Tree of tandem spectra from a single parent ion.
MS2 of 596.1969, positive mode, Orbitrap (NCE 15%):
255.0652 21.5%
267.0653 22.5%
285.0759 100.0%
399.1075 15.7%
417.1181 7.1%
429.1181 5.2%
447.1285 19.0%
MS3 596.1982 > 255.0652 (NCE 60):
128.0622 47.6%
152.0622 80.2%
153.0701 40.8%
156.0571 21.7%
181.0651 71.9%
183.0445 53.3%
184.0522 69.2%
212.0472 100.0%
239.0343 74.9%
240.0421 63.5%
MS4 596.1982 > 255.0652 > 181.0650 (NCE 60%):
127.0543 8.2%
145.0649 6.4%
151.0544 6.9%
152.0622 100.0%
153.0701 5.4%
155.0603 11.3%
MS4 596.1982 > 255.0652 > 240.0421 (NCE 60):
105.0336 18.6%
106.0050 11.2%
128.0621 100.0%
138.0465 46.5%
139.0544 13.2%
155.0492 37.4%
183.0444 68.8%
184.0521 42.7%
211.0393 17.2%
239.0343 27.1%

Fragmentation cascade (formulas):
C27H34NO14+ -(C12H23NO10)-> C15H11O4+ -(CH3)-> C14H8O4+
Q: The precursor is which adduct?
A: [M+NH4]+
Q: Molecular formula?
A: C27H30O14
Q: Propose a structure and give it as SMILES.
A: COc1c(CO)c(OC2OC(COC3OCC(O)C(O)C3O)C(O)C(O)C2O)cc2c1C(=O)c1ccccc1C2=O
Q: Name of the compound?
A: damnacanthol-3-O-beta-primeveroside
